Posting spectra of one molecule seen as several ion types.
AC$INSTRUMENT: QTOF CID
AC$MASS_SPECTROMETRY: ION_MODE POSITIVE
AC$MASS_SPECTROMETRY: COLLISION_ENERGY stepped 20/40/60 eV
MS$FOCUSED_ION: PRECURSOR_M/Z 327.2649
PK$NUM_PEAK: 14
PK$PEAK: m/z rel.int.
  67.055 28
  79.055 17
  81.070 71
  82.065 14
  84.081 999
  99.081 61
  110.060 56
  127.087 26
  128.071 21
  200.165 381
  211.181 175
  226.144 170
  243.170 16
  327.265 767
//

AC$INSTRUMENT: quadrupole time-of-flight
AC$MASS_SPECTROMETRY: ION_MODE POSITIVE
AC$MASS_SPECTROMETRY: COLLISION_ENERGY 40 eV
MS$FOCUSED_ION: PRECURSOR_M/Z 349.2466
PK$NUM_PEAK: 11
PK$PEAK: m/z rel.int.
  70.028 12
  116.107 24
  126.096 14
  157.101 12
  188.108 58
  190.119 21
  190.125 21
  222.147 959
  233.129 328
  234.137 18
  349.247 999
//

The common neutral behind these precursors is 326.2576 from 327.2649 as [M+H]+, 326.2574 from 349.2466 as [M+Na]+.
Top-ranked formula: C18H34N2O3. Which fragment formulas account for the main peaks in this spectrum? from the [M+Na]+ precursor, 222.147 C11H21NNaO2+. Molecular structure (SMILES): CC(NC(=O)N1CCC(OCC2CCCCO2)CC1)C(C)(C)C.
